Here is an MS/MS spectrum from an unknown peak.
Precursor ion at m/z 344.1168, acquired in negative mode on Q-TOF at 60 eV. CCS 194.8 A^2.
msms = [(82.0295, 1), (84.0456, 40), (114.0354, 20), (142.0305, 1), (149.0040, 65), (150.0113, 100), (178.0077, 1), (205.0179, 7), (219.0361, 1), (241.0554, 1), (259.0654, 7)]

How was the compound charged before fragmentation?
[M-H]-
MONOISOTOPIC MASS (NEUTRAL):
345.1244
Precursor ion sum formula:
C18H19ClN3O2-
Can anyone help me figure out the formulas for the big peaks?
259.0654 C14H12ClN2O-; 150.0113 C8H5ClN-; 149.0040 C8H4ClN-; 114.0354 C8H4N-; 84.0456 C4H6NO-
Suggest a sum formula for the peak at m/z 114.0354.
C8H4N-
The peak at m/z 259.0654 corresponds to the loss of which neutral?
C4H7NO
Molecular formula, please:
C18H20ClN3O2
RDBE:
10
functional_groups:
amide, lactam, benzene ring, indole, piperidine, aryl chloride
Annotation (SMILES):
O=C(c1cc2ccc(Cl)cc2[nH]1)N1CCC(N2CCCC2=O)CC1
